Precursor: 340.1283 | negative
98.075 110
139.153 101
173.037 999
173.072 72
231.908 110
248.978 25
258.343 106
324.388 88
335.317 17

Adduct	[M-H]-
Candidate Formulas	C9H18F3N9S (-0.6 ppm), C16H18F3N3O2 (+1.4 ppm), C12H28N3O2PS2 (-1.4 ppm), C14H15N9O2 (+2.1 ppm), C11H16F5N7 (-9.3 ppm); 58 CHNOPSFCl formulas within 10 ppm
Formula	C16H18F3N3O2
Groups	amide, alcohol, benzene ring, pyrazole, trifluoromethyl
Smiles	C(C)n1cc(C(=O)NC(CCO)c2cccc(C(F)(F)F)c2)cn1
Instrument	Bruker timsTOF Pro 2
Collision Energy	40 eV
Ccs	201.2
